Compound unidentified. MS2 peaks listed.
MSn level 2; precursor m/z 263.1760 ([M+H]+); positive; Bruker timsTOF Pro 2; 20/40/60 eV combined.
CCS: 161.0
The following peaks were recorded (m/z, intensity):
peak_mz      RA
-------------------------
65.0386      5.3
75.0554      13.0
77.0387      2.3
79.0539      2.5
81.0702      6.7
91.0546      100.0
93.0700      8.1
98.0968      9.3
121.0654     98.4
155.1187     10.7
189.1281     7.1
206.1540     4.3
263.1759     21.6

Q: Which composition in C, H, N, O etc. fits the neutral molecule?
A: C15H22N2O2
Q: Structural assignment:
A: COc1ccccc1C1(CNC(=O)CN)CCCC1
